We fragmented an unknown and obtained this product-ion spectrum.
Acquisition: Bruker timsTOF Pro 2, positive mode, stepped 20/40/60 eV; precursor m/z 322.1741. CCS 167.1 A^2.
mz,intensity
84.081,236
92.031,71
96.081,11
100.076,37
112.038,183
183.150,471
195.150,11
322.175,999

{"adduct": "[M+H]+", "formula": "C14H22F3N3O2", "smiles": "O=C(CNCC(F)(F)F)N1CCCC(N2CCCCC2=O)C1"}
